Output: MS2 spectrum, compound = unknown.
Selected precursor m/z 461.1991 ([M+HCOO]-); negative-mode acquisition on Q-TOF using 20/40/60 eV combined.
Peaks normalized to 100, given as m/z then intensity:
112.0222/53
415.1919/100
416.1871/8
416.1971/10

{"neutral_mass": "416.1994", "precursor_ion": "C21H29N6O4S-", "fragments": "415.1919 C20H27N6O2S-, 112.0222 C5H6NS-", "neutral_losses": "CH2O2 (formic acid from the adduct) to 415.1919", "formula": "C20H28N6O2S", "rdbe": "10", "groups": "amide; tertiary amine; piperazine; pyrazole; thiazole", "smiles": "O=C(NCC1CCn2ncc(C(=O)N3CCN(C)CC3)c2C1)c1cnc(CC)s1"}
